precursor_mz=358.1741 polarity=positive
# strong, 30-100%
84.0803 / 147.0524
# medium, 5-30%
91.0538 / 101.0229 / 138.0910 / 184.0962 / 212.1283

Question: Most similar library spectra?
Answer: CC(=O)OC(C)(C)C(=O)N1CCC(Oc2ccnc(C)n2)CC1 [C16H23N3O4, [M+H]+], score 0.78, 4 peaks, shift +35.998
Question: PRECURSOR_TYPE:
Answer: [M+Na]+
Question: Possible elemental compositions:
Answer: C10H25N9O2S (-0.9 ppm), C17H25N3O4 (+1.1 ppm), C14H26FN3O5 (-2.3 ppm), C12H26ClN7O2 (+3.7 ppm), C12H25F4N3O3 (+5.0 ppm); 14 CHNOPSFCl formulas within 5 ppm
Question: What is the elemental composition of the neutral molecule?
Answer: C17H25N3O4
Question: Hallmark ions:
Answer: 84.0803 = tetrahydropyridinium (piperidine type)
Question: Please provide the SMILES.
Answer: CCOC(=O)CCC(=O)N1CCCC(Oc2nc(C)cc(C)n2)C1
Question: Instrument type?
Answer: Orbitrap ID-X
Question: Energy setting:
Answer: NCE 60%
